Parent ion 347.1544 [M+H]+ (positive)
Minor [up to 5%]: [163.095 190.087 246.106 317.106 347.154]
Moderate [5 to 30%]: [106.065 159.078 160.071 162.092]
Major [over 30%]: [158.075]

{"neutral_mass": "346.1463", "candidate_formulas": "C17H22N4O2S (+2.2 ppm), C14H20F2N4O4 (+5.4 ppm), C16H27Cl2F3 (+8.5 ppm), C16H21F3N2O3 (-9.5 ppm); 68 CHNOPSFCl formulas within 10 ppm", "formula": "C17H22N4O2S", "fragments": "162.092 C10H12NO+, 158.075 C6H12N3S+, 106.065 C7H8N+", "smiles": "CCC(=O)NC(C(=O)Nc1nnc(CC(C)C)s1)c1ccccc1", "instrument": "Bruker timsTOF Pro 2", "collision_energy": "20 eV", "ccs": "188.6"}
